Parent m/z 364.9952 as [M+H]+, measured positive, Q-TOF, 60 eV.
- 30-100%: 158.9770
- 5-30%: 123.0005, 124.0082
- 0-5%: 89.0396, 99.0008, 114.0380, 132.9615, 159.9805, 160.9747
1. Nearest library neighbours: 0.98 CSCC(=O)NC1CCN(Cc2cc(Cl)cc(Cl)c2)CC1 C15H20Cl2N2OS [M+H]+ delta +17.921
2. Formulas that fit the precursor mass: C15H7F2N2O3PS (-1.1 ppm), C13H14Cl2N2O2S2 (+1.5 ppm), C11H19Cl2O3PS2 (-3.0 ppm), C11H10ClF4O5P (-3.1 ppm); 164 CHNOPSFCl formulas within 10 ppm
3. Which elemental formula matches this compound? C13H14Cl2N2O2S2
4. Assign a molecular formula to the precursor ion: C13H15Cl2N2O2S2+
5. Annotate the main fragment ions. 158.9770 C7H5Cl2+, 124.0082 C7H5Cl+, 123.0005 C5H3N2S+, 89.0396 C7H5+
6. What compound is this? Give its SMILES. c1(Cl)ccc(CS(=O)(=O)NCCc2ncc(C)s2)c(Cl)c1
